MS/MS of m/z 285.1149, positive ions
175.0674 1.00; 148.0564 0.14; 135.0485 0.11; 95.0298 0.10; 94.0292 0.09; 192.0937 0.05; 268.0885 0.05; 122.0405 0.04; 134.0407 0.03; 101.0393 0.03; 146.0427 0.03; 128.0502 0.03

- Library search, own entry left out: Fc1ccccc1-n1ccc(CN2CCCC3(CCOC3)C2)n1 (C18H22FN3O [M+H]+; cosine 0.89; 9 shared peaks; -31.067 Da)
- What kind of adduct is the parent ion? [M+H]+
- What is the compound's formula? C15H13FN4O
- Canonical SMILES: O=C(NCc1ccn(-c2ccc(F)cc2)n1)c1ccc[nH]1
- Instrument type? Bruker timsTOF Pro 2
- Which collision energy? 20/40/60 eV combined
- Collision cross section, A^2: 164.9
